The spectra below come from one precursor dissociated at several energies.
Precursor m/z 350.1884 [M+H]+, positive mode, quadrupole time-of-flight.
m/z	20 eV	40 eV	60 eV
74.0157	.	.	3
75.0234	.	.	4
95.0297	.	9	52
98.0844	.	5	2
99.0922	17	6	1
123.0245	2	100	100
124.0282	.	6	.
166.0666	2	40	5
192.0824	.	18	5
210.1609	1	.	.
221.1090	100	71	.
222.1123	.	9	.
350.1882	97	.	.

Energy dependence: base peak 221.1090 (C12H14FN2O+) at low CE -> 123.0245 (C7H4FO+) at high CE.
Neutral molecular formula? C18H24FN3O3. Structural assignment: O=C(CN1CCN(C(=O)c2cccc(F)c2)CC1)NCC1CCCO1. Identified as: 2-[4-(3-fluorobenzoyl)piperazin-1-yl]-N-[(oxolan-2-yl)methyl]acetamide.
